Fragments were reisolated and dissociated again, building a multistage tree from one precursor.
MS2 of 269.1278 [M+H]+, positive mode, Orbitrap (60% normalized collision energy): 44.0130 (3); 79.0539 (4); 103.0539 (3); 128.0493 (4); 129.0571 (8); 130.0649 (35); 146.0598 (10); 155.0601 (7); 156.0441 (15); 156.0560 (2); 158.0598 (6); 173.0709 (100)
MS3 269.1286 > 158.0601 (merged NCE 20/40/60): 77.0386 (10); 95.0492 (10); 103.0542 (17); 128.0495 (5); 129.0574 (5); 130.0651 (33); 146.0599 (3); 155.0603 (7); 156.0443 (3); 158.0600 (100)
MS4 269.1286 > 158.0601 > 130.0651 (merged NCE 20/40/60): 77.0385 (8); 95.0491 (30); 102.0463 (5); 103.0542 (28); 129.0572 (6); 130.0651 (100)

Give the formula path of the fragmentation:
C16H17N2O2+ -(C6H9NO)-> C10H8NO+ -(CO)-> C9H8N+
Deduce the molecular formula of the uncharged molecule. C16H16N2O2. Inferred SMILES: O=C(NC1C=CC(CO)C1)c1cccc2cnccc12.
